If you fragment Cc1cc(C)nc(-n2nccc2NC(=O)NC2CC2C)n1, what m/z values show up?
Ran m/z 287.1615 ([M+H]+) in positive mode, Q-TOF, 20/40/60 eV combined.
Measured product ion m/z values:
**intense, 30-100%** 190.110 [C9H12N5+]	216.089 [C10H10N5O+]
**moderate, 5-30%** 96.069 [C5H8N2+]	107.061 [C6H7N2+]	123.080	173.083 [C9H9N4+]
**faint, 0-5%** 95.061 [C5H7N2+]	125.072	135.092	160.088	287.163 [C14H19N6O+]
